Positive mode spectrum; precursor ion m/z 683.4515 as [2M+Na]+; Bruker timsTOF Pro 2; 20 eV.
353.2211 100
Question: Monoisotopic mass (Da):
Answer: 330.2307
Question: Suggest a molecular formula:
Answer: C20H30N2O2
Question: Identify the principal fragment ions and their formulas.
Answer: 353.2211 C20H30N2NaO2+
